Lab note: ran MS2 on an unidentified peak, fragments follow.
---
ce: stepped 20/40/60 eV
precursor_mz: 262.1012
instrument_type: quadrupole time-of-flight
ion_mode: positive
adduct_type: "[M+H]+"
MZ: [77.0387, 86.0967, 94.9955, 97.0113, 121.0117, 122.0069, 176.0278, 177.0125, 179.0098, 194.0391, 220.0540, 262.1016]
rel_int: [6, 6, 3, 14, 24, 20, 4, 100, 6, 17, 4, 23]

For [M+H]+ the neutral molecule weighs 262.1012 - 1.0073 = 261.0939.
Neutral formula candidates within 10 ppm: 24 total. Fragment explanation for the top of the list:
C5H17ClFN7S +0.2 ppm, 87%
C7H14F3N3O4 +1.1 ppm, 81%
C13H15N3OS +1.3 ppm, 97%
C11H20NO2PS -5.0 ppm, 85%
C10H13F2N3O3 +5.5 ppm, 76%
Most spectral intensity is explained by C13H15N3OS; it sits at +1.3 ppm with RDBE 8.
Main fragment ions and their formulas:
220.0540 C10H10N3OS+, loss of C3H6
194.0391 C8H8N3OS+, loss of C5H8
177.0125 C8H5N2OS+, loss of C5H11N
176.0278 C8H6N3S+, loss of C5H10O
86.0967 C5H12N+, loss of C8H4N2OS
Give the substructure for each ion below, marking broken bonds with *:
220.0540 *C(C)NC(=O)c1cc(-c2cccs2)n[nH]1
194.0391 *NC(=O)c1cc(-c2cccs2)n[nH]1
177.0125 *C(=O)c1cc(-c2cccs2)n[nH]1
86.0967 *NC(C)C1CC1
Everything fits CC(NC(=O)c1cc(-c2cccs2)n[nH]1)C1CC1, a C13H15N3OS molecule.
